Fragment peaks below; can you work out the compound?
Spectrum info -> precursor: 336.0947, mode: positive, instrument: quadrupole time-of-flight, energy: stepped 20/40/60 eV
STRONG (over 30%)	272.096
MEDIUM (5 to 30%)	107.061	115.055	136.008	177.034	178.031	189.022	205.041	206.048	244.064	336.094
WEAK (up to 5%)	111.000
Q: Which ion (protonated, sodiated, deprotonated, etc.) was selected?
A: [M+H]+
Q: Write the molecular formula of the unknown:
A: C16H18ClN3OS
Q: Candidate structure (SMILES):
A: n1nc(-c2ccccc2Cl)ccc1NCC1(S(C)=O)CCC1
